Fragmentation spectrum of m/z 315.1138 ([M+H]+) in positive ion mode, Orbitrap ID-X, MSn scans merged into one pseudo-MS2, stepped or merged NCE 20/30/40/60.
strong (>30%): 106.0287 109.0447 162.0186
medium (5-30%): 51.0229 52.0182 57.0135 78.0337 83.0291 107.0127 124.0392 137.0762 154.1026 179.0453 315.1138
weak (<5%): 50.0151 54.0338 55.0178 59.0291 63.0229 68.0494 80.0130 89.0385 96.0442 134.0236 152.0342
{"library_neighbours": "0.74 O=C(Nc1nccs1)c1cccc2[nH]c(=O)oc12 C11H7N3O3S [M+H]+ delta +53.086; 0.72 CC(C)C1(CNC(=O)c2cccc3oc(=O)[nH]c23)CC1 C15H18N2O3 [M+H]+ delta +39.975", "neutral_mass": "314.1067", "formula": "C17H15FN2O3", "fragments": "179.0453 C8H7N2O3+, 162.0186 C8H4NO3+, 154.1026 C9H13FN+, 137.0762 C9H10F+, 109.0447 C7H6F+, 106.0287 C6H4NO+", "diagnostic_ions": "109.0447 = fluorobenzyl", "smiles": "CC(CNC(=O)c1cccc2[nH]c(=O)oc12)c1cccc(F)c1"}
